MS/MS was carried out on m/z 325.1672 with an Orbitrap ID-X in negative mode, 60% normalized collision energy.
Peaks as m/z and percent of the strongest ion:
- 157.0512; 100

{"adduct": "[M-H]-", "formula": "C18H22N4O2", "fragments": "157.0512 C8H5N4-", "smiles": "CCn1c(NC(=O)CCC2CCOCC2)nc2cc(C#N)ccc21"}
